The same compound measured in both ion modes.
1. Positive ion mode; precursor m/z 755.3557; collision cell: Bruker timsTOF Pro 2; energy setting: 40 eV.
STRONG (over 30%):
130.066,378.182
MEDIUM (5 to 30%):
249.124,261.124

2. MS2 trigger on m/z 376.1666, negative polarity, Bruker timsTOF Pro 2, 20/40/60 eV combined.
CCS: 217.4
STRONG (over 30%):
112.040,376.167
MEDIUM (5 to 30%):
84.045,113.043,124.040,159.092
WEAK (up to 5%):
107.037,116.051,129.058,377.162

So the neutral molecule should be 377.1742 from 755.3557 as [2M+H]+; 377.1739 from 376.1666 as [M-H]-.
Formula	C22H23N3O3
Fragments	from the [M-H]- precursor, 159.092 C10H11N2-, 124.040 C6H6NO2-, 112.040 C5H6NO2-, 107.037 C6H5NO-, 84.045 C4H6NO-
Smiles	COc1ccc(N2CC(C(=O)N(C)Cc3cc4ccccc4[nH]3)CC2=O)cc1
